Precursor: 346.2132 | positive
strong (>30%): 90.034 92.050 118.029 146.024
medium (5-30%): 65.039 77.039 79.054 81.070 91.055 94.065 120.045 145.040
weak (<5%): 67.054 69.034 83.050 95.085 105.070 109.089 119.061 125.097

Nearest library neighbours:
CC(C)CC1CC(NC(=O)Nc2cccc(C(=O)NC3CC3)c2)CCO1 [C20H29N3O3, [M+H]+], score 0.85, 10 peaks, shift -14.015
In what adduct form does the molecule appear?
[M+H]+
Exact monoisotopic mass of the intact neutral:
345.2052
Which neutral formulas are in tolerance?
C14H30F3N3OS (-0.7 ppm), C19H27N3O3 (+2.0 ppm), C16H31ClF3NO (+3.8 ppm), C13H28N7O2P (+5.0 ppm), C12H24FN9O2 (+6.4 ppm); 27 CHNOPSFCl formulas within 10 ppm
Which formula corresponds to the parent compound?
C19H27N3O3
Annotate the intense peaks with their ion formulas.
146.024 C8H4NO2+, 118.029 C7H4NO+, 90.034 C6H4N+
From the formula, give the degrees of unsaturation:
8
Does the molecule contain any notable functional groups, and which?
amide; urea; benzene ring
Report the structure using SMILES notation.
C1CC(C)(NC(=O)c2cccc(NC(=O)NC(C)C)c2)C(C2CC2)O1
MS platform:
Bruker timsTOF Pro 2
Energy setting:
60 eV
Collision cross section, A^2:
192.1
